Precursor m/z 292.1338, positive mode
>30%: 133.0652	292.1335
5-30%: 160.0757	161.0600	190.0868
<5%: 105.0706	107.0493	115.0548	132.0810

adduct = [M+H]+
formula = C19H17NO2
fragments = 190.0868 C11H12NO2+, 161.0600 C10H9O2+, 133.0652 C9H9O+
rdbe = 12
groups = amide; benzene ring; alkyne
name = N-(3-phenylprop-2-yn-1-yl)-3,4-dihydro-2H-1-benzopyran-3-carboxamide
smiles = O=C(NCC#Cc1ccccc1)C1COc2ccccc2C1
instrument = Bruker timsTOF Pro 2
collision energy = 20 eV
ccs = 170.2
